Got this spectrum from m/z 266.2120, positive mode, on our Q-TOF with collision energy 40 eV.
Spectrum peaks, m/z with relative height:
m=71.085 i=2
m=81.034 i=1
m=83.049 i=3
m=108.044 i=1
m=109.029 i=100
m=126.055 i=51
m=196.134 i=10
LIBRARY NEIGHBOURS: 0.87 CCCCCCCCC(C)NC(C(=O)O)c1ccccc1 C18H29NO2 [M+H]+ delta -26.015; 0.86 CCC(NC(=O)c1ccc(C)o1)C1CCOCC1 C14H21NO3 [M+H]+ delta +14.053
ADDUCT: [M+H]+
FORMULA: C16H27NO2
PRECURSOR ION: C16H28NO2+
SMILES: Cc1ccoc1C(=O)N(CC(C)(C)C)CC(C)(C)C
NAME: N,N-bis(2,2-dimethylpropyl)-3-methylfuran-2-carboxamide
